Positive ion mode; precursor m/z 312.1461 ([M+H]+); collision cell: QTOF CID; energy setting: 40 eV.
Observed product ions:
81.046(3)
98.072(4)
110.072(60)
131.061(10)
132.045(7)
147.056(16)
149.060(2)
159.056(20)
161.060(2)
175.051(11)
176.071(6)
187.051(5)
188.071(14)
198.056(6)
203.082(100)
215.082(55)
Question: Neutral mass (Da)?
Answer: 311.1382
Question: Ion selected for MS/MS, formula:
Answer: C16H18N5O2+
Question: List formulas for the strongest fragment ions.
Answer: 215.082 C12H11N2O2+; 203.082 C11H11N2O2+; 110.072 C5H8N3+
Question: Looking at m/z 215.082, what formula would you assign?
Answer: C12H11N2O2+
Question: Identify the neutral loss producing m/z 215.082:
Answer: C4H7N3
Question: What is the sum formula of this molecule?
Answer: C16H17N5O2
Question: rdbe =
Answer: 11
Question: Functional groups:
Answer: aniline nitrogen; benzene ring; pyrazole
Question: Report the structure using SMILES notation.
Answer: Cn1ccc(NCc2c[nH]nc2-c2ccc3c(c2)OCCO3)n1
